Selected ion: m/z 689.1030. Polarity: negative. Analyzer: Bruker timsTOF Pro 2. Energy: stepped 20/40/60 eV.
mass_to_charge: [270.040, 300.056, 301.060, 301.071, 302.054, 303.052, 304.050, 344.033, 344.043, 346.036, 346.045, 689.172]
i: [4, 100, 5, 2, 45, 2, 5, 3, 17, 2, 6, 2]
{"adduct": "[2M-H]-", "neutral_mass": "345.0535", "precursor_ion": "C30H33Cl4N2O8-", "fragments": "300.056 C14H16Cl2NO2-", "formula": "C15H17Cl2NO4", "groups": "carboxylic acid; amide; benzene ring; aryl chloride", "smiles": "CC(NC(=O)C1CCCOC1)(C(=O)O)c1ccc(Cl)c(Cl)c1", "name": "2-(3,4-dichlorophenyl)-2-[(oxan-3-yl)formamido]propanoic acid"}
